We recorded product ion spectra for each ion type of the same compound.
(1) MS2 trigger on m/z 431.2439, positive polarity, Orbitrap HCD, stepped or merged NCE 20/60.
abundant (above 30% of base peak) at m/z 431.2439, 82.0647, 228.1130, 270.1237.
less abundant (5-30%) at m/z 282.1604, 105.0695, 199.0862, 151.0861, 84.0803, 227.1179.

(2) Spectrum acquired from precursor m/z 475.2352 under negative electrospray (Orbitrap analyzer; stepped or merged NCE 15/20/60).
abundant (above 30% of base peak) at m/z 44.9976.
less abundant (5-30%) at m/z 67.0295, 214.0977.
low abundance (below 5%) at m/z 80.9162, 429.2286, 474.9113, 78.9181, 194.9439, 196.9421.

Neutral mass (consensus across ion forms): 430.2366 from 431.2439 as [M+H]+; 430.2370 from 475.2352 as [M+HCOO]-
FORMULA: C26H30N4O2
FRAGMENTS: from the [M+H]+ precursor, 282.1604 C17H20N3O+; 228.1130 C13H14N3O+; 199.0862 C12H11N2O+; 105.0695 C8H9+; 82.0647 C5H8N+
NAME: 1-[6-(3,5-dimethylphenoxy)pyrimidin-4-yl]-N-(2-phenylethyl)piperidine-4-carboxamide
SMILES: Cc1cc(C)cc(Oc2cc(N3CCC(C(=O)NCCc4ccccc4)CC3)ncn2)c1
